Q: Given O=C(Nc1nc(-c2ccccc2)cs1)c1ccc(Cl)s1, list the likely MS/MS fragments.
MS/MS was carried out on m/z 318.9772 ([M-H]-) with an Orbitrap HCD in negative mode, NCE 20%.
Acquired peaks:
dominant (> 30 %):
318.976
intermediate (5–30 %):
201.012; 116.956
minor (≤ 5 %):
283.000
